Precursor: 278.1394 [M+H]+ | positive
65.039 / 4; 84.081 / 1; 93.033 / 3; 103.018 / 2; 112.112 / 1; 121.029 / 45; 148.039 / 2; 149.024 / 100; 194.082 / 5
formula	C15H19NO4
name	3-{ethyl[(oxolan-2-yl)methyl]carbamoyl}benzoic acid
smiles	CCN(CC1CCCO1)C(=O)c1cccc(C(=O)O)c1
instrument	Bruker timsTOF Pro 2
collision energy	40 eV
ccs	164.1
